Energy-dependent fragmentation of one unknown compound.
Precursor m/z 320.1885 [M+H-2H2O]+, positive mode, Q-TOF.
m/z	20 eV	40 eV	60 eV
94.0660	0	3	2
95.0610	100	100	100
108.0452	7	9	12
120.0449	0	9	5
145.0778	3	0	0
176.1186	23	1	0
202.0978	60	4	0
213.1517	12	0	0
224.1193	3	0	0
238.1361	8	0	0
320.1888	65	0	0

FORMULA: C19H25N5O2
SMILES: Cc1ccc(C)c(C(=O)N2CCC(N(C)Cc3cc(=O)[nH]c(N)n3)C2)c1
